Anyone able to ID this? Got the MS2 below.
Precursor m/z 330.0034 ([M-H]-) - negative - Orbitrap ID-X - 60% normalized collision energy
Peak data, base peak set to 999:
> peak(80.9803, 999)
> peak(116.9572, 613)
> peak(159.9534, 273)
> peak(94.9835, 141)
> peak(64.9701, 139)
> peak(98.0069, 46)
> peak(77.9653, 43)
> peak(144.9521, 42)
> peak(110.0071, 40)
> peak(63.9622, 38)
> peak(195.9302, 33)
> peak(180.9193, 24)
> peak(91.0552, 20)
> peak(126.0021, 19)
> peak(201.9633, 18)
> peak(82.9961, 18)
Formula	C13H14ClNO3S2
Smiles	O=S(=O)(NCC(O)Cc1ccccc1)c1ccc(Cl)s1
